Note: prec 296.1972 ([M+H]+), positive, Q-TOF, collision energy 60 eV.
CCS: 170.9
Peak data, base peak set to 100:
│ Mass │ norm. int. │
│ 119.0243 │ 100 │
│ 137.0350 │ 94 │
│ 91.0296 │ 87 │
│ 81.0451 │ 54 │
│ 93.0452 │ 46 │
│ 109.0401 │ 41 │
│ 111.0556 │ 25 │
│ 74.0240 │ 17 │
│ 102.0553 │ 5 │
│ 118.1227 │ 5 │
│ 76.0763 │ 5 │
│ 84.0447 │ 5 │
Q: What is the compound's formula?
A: C15H25N3O3
Q: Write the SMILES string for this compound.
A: CC(C)Oc1ncccc1NC(=O)N(CCCO)C(C)C
